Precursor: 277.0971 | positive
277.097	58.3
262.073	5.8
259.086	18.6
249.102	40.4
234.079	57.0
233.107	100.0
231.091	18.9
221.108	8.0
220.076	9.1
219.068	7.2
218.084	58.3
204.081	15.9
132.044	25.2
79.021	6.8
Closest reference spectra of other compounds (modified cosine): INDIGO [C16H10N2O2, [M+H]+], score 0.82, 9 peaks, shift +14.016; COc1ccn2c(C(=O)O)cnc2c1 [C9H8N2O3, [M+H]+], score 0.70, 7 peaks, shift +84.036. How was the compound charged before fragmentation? [M+H]+. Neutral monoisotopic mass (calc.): 276.0899. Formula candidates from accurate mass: C17H12N2O2 (-0.2 ppm), C9H13F5N2O2 (+0.4 ppm), C14H16ClF3 (+2.0 ppm), C11H17ClF4O (-2.1 ppm), C12H15F3N2S (-3.6 ppm); 18 CHNOPSFCl formulas within 5 ppm. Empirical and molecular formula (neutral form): C17H12N2O2. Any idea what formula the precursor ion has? C17H13N2O2+. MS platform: Orbitrap ID-X. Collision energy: NCE 45%.
